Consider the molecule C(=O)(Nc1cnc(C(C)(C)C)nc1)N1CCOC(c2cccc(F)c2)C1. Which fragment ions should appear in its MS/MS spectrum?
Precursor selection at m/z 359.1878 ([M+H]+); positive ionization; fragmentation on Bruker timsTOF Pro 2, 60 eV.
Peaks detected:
Major (above 30% of base peak) | 122.0358,148.0509,162.0665,163.0742,178.0978
Moderate (5-30%) | 95.0247,135.0441,137.0711,151.0870
Minor (below 5%) | 108.0690,134.0355,136.0529
Collision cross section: 195.3
